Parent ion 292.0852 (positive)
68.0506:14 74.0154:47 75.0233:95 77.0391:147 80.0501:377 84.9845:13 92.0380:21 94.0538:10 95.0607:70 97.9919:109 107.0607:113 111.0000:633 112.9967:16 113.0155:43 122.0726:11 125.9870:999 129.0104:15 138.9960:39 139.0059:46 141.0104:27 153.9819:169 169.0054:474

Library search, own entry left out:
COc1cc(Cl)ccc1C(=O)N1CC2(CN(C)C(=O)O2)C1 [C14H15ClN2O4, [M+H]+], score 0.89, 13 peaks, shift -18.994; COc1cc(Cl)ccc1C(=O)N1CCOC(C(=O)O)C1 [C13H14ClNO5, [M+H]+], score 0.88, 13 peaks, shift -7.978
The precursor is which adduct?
[M+H]+
Exact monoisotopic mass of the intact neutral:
291.0775
Possible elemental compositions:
C14H14ClN3O2 (+1.6 ppm), C7H8F3N9O (-8.5 ppm), C11H14FNO7 (+8.6 ppm), C9H16F3NO4S (+9.3 ppm), C17H10FN3O (-9.8 ppm); 47 CHNOPSFCl formulas within 10 ppm
What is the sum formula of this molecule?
C14H14ClN3O2
PRECURSOR_FORMULA:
C14H15ClN3O2+
Structure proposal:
COc1cc(Cl)ccc1C(=O)N1CCc2nc[nH]c2C1
State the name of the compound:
5-(4-CHLORO-2-METHOXYBENZOYL)-4,5,6,7-TETRAHYDRO-1H-IMIDAZO[4,5-C]PYRIDINE
Instrument:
Bruker timsTOF Pro 2
Collision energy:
60 eV
Collision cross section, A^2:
174.2
